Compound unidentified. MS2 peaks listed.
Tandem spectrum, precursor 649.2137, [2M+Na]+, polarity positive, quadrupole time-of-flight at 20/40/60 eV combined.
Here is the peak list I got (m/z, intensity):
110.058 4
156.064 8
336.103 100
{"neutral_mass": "313.1126", "fragments": "156.064 C5H11NNaO3+; 110.058 C4H9NNaO+", "formula": "C15H17F2NO4", "rdbe": "7", "groups": "carboxylic acid; amide; methoxy; benzene ring; aryl fluoride", "smiles": "C(=O)(O)CN(CCOC)C(=O)C1CC1c1c(F)cccc1F", "name": "2-{1-[2-(2,6-difluorophenyl)cyclopropyl]-N-(2-methoxyethyl)formamido}acetic acid"}
